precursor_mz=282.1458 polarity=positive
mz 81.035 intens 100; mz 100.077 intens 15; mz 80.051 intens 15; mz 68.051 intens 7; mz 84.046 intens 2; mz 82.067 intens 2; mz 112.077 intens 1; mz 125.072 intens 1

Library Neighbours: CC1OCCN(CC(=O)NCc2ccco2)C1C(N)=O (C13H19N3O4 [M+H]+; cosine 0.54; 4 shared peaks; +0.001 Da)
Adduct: [M+H]+
Candidate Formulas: C12H24ClNO4 (-3.1 ppm), C13H19N3O4 (+3.4 ppm), C11H16FN7O (-5.4 ppm); 17 CHNOPSFCl formulas within 10 ppm
Formula: C13H19N3O4
Rdbe: 6
Smiles: COC1CC(C(N)=O)N(CC(=O)NCc2ccco2)C1
Name: (2S,4S)-1-({[(furan-2-yl)methyl]carbamoyl}methyl)-4-methoxypyrrolidine-2-carboxamide
Instrument: Bruker timsTOF Pro 2
Collision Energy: 60 eV
Ccs: 166.9
